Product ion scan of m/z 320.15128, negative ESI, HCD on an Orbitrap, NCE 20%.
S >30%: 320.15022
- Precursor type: [M-H]-
- Formula: C18H19N5O
- Unsaturation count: 12
